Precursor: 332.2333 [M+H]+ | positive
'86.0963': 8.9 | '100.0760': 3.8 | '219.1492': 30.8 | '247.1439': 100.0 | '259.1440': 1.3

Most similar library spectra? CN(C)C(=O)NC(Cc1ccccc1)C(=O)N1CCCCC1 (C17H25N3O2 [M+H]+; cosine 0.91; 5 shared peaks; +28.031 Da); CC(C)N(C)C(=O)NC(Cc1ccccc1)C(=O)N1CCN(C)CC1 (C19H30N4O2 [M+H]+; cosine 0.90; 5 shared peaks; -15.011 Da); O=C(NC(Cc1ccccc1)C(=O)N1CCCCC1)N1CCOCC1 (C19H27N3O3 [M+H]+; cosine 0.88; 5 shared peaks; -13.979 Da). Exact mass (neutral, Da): 331.2260. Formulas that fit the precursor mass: C19H29N3O2 (+0.1 ppm), C14H30ClN7 (+2.7 ppm), C12H26FN9O (+4.8 ppm), C17H34NO3P (-4.9 ppm); 8 CHNOPSFCl formulas within 5 ppm. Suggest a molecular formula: C19H29N3O2. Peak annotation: 247.1439 C14H19N2O2+; 219.1492 C13H19N2O+; 100.0760 C5H10NO+; 86.0963 C5H12N+. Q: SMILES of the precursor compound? CCN(CC)C(=O)NC(Cc1ccccc1)C(=O)N1CCCCC1. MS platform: Orbitrap ID-X. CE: 15% (normalized).
